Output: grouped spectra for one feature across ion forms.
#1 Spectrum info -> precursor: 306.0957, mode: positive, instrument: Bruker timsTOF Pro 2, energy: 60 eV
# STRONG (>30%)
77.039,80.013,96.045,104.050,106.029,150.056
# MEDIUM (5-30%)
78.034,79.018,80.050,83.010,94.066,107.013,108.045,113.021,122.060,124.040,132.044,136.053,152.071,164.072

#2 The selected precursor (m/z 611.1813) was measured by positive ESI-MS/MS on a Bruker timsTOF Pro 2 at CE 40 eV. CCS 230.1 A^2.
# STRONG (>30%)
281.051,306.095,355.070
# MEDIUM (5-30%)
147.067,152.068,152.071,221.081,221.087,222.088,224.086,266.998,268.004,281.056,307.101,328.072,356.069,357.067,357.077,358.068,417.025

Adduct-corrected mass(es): 305.0884 from 306.0957 as [M+H]+; 305.0870 from 611.1813 as [2M+H]+.
FORMULA: C13H14F3NO4
FRAGMENTS: from the [2M+H]+ precursor, 306.095 C13H15F3NO4+; 221.081 C12H13O4+
SMILES: O=C(CCOCC(F)(F)F)Nc1ccc2c(c1)OCCO2
